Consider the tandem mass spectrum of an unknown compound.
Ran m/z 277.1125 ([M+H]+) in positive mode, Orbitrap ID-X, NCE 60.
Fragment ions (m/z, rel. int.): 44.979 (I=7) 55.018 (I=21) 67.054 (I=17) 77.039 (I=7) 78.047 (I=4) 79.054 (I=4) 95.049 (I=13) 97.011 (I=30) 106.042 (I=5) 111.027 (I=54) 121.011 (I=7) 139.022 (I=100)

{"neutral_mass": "276.1045", "precursor_ion": "C13H17N4OS+", "fragments": "139.022 C7H7OS+; 121.011 C7H5S+; 111.027 C6H7S+; 97.011 C5H5S+", "formula": "C13H16N4OS", "rdbe": "8", "groups": "amide, thiophene", "smiles": "CCc1ccsc1C(=O)Nc1nnc(C)n1C1CC1"}
